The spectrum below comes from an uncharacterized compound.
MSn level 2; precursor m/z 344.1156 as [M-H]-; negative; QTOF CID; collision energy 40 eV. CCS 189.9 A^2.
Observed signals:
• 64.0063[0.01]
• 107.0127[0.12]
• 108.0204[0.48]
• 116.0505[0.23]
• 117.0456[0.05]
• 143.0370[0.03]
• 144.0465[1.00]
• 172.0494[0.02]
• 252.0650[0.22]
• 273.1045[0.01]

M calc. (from [M-H]-): 344.1156 + 1.0073 = 345.1229 Da
Tolerance 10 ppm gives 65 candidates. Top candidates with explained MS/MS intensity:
C19H15N5O2 +0.9 ppm, 100%
C14H18F3N5S -1.8 ppm, 100%
C16H16FN5O3 -2.4 ppm, 100%
C11H19N7O4S +2.8 ppm, 100%
Tied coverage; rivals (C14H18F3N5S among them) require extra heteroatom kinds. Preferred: C19H15N5O2, +0.9 ppm, RDBE 15.
Peak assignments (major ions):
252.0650 C13H8N4O2-, loss of C6H6N
144.0465 C9H6NO-, loss of C10H8N4O
116.0505 C8H6N-, loss of C11H8N4O2
108.0204 C4H2N3O-, loss of C15H12N2O
Assign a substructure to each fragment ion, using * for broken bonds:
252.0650 *n1cc(NC(=O)c2cc(O)nc3ccccc23)cn1
144.0465 *c1cc(O)nc2ccccc12
108.0204 *C(=O)Nc1cnn(*)c1
Structure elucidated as O=C(Nc1cnn(Cc2ccncc2)c1)c1cc(O)nc2ccccc12; its formula is C19H15N5O2.
